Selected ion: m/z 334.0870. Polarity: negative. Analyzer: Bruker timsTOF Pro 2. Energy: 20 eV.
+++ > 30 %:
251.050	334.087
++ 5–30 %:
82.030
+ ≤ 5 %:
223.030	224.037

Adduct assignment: [M-H]-. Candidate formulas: C15H17N3O4S (+0.9 ppm), C14H19ClFNO5 (+2.1 ppm), C13H19FNO6P (+2.6 ppm), C12H24ClF2NOS2 (-3.9 ppm), C16H18NO5P (+6.0 ppm); 75 CHNOPSFCl formulas within 10 ppm. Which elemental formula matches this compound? C15H17N3O4S. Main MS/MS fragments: 251.050 C11H11N2O3S-, 82.030 C4H4NO-. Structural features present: lactam; sulfonamide; benzene ring. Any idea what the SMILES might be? O=S(=O)(NCc1ncc(C)o1)c1ccc2c(c1)CCCC(=O)N2.
